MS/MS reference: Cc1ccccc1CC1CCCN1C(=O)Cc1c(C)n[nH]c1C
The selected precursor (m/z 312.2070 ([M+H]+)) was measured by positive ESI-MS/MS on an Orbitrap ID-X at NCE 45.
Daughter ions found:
m/z 70.0648:18|105.0695:31|109.0757:100|110.0835:6|131.0854:3|137.0707:18|159.1167:8|176.1434:22
